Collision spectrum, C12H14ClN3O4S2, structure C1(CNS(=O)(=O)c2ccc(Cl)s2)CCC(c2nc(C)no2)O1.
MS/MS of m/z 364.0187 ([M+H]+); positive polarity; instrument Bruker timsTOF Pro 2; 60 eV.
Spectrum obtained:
72.9842 ... 23
80.0493 ... 4
82.0651 ... 4
83.0498 ... 3
85.0398 ... 2
93.0349 ... 3
104.9564 ... 100
116.9565 ... 29
132.9515 ... 40
136.0229 ... 2
180.9188 ... 38
